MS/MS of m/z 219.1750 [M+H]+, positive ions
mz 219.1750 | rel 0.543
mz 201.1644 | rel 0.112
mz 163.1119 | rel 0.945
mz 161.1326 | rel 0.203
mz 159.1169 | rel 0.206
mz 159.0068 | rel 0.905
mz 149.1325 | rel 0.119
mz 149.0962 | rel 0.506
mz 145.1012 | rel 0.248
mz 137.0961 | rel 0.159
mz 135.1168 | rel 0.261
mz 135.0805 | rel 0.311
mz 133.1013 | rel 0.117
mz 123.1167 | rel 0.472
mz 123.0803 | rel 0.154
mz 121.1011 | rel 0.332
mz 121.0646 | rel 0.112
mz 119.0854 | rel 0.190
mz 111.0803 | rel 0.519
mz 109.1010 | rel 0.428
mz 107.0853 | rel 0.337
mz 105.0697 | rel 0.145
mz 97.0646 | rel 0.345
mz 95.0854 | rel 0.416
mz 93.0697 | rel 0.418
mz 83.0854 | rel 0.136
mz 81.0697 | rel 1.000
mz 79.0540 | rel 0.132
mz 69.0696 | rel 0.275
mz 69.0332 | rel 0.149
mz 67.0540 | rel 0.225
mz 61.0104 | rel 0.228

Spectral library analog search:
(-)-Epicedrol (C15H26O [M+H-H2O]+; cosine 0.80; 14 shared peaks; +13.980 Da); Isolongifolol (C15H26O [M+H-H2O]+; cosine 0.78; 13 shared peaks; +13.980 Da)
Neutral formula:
C15H22O
Annotate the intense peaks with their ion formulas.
163.1119 C11H15O+, 149.0962 C10H13O+, 123.1167 C9H15+, 111.0803 C7H11O+, 109.1010 C8H13+, 95.0854 C7H11+, 93.0697 C7H9+, 81.0697 C6H9+
What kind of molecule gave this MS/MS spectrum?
Prenol lipids / Sesquiterpenoids
NPClassifier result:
Terpenoids; Sesquiterpenoids
What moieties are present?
ketone
Candidate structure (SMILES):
C=C(C)C1CCC2=CC(=O)CC(C)C2(C)C1
What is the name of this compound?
Nootkatone
Where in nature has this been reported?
Cyperus rotundus, Citrus maxima and others
Which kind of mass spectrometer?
Orbitrap ID-X
Which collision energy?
NCE 30
